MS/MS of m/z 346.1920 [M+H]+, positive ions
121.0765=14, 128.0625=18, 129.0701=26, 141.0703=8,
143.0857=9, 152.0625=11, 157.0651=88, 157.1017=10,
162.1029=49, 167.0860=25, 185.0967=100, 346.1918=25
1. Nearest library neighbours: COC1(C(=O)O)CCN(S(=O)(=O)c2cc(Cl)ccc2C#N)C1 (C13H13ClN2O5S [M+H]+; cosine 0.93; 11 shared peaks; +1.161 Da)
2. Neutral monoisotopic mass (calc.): 345.1841
3. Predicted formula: C22H23N3O
4. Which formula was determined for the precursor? C22H24N3O+
5. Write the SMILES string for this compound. N#CCCN(Cc1ccccn1)C(=O)C1CC12CCCc1ccccc12
6. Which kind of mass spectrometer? Bruker timsTOF Pro 2
7. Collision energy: 20/40/60 eV combined
8. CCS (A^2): 180.2
